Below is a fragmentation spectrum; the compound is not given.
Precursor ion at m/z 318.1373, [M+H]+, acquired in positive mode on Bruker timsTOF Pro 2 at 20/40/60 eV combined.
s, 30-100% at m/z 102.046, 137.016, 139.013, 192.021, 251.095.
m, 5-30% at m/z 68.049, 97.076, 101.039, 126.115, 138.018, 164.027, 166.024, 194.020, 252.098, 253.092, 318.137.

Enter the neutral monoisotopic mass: 317.1295. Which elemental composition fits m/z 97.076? C5H9N2+. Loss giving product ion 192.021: C7H14N2. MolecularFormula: C17H20ClN3O. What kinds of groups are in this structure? secondary amine, tertiary amine, benzene ring, pyrrolidine, aryl chloride. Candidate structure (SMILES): Clc1cccc(-c2nc(CN(C3CC3)C3CCNC3)co2)c1. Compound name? N-{[2-(3-chlorophenyl)-1,3-oxazol-4-yl]methyl}-N-cyclopropylpyrrolidin-3-amine.
